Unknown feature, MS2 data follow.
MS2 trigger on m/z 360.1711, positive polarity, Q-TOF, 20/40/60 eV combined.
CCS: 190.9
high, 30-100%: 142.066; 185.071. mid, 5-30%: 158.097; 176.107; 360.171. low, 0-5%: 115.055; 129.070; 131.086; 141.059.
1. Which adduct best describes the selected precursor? [M+H]+
2. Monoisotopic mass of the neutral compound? 359.1634
3. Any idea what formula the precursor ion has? C22H22N3O2+
4. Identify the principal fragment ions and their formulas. 185.071 C11H9N2O+, 176.107 C11H14NO+, 158.097 C11H12N+, 142.066 C10H8N+, 115.055 C9H7+
5. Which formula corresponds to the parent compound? C22H21N3O2
6. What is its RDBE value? 14
7. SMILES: C(NC(=O)N1CCC2(C1)OCc1ccccc12)c1cccc2cccnc12
